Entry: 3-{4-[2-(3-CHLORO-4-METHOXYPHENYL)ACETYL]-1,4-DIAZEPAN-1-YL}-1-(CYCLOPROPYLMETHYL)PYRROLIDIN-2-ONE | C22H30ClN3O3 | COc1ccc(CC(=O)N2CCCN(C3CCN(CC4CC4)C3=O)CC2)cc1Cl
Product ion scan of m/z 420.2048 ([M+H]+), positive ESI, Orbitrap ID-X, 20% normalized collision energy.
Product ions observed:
<peaks>
mass:195.149 | i:3
mass:238.191 | i:46
mass:240.079 | i:9
mass:309.137 | i:15
mass:420.204 | i:100
</peaks>
